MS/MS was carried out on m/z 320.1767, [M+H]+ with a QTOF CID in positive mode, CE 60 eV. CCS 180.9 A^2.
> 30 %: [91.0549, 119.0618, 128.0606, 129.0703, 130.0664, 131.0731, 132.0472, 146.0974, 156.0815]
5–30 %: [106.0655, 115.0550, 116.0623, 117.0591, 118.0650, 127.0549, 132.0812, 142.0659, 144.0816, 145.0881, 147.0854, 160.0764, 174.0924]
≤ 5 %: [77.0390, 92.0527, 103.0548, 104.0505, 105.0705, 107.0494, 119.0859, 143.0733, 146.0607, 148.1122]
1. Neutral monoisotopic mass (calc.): 319.1685
2. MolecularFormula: C20H21N3O
3. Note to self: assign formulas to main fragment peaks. 156.0815 C11H10N+; 146.0974 C10H12N+; 144.0816 C10H10N+; 131.0731 C9H9N+; 130.0664 C9H8N+; 129.0703 C10H9+; 119.0618 C7H7N2+; 91.0549 C7H7+
4. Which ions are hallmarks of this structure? 91.0549 = benzyl/tropylium
5. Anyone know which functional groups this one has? amide, benzene ring, imidazole
6. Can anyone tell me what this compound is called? 3-(1H-1,3-benzodiazol-1-yl)-N-(5,6,7,8-tetrahydronaphthalen-1-yl)propanamide
7. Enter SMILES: O=C(CCn1cnc2ccccc21)Nc1cccc2c1CCCC2
